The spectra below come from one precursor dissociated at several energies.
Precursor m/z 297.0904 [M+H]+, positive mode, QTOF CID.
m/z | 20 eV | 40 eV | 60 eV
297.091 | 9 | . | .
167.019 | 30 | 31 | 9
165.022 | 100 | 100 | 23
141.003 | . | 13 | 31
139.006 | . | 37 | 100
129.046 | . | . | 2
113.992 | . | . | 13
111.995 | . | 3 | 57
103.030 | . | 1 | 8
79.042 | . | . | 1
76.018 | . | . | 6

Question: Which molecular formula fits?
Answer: C16H13ClN4
Question: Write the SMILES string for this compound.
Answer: N#Cc1ccc(CNCc2cn3cc(Cl)ccc3n2)cc1
